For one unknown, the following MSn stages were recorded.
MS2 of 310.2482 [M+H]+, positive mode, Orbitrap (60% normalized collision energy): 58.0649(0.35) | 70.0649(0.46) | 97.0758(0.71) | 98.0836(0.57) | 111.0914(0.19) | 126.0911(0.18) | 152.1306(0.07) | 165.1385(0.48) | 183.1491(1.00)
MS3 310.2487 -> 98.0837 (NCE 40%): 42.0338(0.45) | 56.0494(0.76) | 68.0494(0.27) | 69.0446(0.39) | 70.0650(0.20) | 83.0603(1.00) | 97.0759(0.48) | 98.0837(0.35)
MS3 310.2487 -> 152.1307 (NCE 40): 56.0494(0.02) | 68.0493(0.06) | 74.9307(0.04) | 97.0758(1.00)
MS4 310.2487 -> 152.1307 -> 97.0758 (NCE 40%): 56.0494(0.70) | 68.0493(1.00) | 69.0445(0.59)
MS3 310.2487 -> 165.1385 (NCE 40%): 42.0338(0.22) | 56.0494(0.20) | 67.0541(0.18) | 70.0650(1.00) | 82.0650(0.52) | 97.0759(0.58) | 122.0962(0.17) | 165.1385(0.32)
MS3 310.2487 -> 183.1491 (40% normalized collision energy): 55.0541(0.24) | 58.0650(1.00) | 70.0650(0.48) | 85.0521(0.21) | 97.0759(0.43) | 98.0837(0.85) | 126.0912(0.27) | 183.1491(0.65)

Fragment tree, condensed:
C17H32N3O2+ -(C12H22NO2)-> C5H10N2+
C17H32N3O2+ -(C8H16NO2)-> C9H16N2+ -(C4H7)-> C5H9N2+
C17H32N3O2+ -(C7H15NO2)-> C10H17N2+
C17H32N3O2+ -(C7H13NO)-> C10H19N2O+
FORMULA	C17H31N3O2
SMILES	O=C(CN1CCN(CC(O)C2CC2)CC1)N1CCCCCC1
